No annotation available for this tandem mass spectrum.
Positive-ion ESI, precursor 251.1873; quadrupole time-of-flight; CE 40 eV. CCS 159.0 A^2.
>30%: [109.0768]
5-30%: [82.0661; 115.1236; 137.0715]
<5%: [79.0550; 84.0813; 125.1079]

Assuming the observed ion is [M+H]+, M is 251.1873 - 1.0073 = 250.1800 Da.
Note: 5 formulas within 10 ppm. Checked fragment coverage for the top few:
C10H23FN4O2 -1.9 ppm, 8%
C13H22N4O +2.6 ppm, 100%
C11H27N2O2P -4.0 ppm, 8%
C12H27ClN2O -4.7 ppm, 6%
In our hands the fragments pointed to C13H22N4O: +2.6 ppm, RDBE 5.
MS2 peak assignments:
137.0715 C7H9N2O+, loss of C6H14N2
115.1236 C6H15N2+, loss of C7H8N2O
109.0768 C6H9N2+, loss of C7H14N2O
82.0661 C5H8N+, loss of C8H15N3O
79.0550 C6H7+, loss of C7H16N4O
Likely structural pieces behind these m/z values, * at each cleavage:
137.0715 *C(=O)Cn1nc(C)cc1C
115.1236 *N1CCN(CC)CC1
109.0768 *Cn1nc(C)cc1C
Confirmed: CCN1CCN(C(=O)Cn2nc(C)cc2C)CC1 (C13H22N4O).
